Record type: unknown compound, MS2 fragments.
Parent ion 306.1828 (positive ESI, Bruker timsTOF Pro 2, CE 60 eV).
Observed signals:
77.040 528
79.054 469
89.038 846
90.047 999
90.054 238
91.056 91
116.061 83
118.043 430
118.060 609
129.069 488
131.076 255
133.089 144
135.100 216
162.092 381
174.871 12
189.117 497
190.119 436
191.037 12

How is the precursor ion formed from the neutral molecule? [M+H]+
What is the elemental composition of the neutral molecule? C16H23N3O3
Report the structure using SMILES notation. COC1CC(C(N)=O)N(C(=O)c2ccc(CN(C)C)cc2)C1
Molecule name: (2S,4S)-1-{4-[(dimethylamino)methyl]benzoyl}-4-methoxypyrrolidine-2-carboxamide
